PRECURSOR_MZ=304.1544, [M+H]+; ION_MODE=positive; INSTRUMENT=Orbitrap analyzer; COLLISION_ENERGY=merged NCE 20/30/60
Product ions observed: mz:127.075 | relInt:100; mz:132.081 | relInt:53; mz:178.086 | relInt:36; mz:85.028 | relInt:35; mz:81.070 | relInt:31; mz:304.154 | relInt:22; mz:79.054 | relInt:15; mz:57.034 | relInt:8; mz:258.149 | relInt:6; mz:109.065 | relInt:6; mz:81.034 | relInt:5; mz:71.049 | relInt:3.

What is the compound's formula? C17H21NO4. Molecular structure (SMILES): O=C(O)C1c2ccccc2CCN1C(=O)CCC1CCCO1.
